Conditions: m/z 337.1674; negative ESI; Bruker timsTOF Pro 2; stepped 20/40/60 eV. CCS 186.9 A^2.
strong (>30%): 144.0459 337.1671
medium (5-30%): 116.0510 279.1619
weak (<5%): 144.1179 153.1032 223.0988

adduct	[M-H]-
formula	C19H22N4O2
smiles	Cc1cc(NC(=O)COc2ccc3ncccc3c2)n(C(C)(C)C)n1
name	N-(1-tert-butyl-3-methyl-1H-pyrazol-5-yl)-2-(quinolin-6-yloxy)acetamide
